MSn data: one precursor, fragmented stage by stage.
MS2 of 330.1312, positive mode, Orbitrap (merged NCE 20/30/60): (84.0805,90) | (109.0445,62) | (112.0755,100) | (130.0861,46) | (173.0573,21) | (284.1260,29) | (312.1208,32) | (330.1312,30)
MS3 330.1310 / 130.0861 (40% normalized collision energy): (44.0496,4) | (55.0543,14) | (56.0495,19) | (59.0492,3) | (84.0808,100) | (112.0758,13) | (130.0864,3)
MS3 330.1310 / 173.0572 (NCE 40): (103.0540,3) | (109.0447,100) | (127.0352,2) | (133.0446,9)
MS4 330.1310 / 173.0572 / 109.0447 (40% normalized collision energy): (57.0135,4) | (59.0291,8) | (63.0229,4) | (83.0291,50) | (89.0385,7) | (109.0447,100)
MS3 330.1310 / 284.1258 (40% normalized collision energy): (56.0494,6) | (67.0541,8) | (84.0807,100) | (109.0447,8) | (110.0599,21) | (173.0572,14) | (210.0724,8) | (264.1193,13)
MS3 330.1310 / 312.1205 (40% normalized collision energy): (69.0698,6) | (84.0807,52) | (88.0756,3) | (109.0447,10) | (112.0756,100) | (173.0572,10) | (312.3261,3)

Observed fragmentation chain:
C16H19F3NO3+, minus C10H7F3O gives C6H12NO2+
C16H19F3NO3+, minus C7H11NO3 gives C9H8F3+
C16H19F3NO3+, minus CH2O2 gives C15H17F3NO+
C16H19F3NO3+, minus H2O gives C16H17F3NO2+
What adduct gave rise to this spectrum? [M+H]+
Molecular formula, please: C16H18F3NO3
Inferred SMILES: O=C(O)C1CCCN(C(=O)CC(c2ccccc2)C(F)(F)F)C1
